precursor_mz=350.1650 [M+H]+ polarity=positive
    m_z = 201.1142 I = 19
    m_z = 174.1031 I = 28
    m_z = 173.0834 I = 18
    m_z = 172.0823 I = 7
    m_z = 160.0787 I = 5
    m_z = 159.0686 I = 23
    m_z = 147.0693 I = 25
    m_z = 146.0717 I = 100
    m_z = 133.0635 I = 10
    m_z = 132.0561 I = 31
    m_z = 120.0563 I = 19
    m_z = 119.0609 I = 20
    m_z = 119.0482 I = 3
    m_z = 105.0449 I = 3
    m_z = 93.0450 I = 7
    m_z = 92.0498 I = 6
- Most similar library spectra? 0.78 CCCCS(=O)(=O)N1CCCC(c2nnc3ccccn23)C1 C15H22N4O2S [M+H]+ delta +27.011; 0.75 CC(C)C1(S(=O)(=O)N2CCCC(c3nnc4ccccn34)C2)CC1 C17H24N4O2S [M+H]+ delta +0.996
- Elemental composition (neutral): C16H23N5O2S
- What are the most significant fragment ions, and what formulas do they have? 201.1142 C11H13N4+; 174.1031 C10H12N3+; 146.0717 C8H8N3+; 132.0561 C7H6N3+; 120.0563 C6H6N3+
- Count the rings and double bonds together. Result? 8
- Suggested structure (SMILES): c12cncn1ccnc2N1CCCC(S(=O)(=O)NC2CCCC2)C1
- MS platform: Bruker timsTOF Pro 2
- Collision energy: 60 eV
- CCS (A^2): 180.2
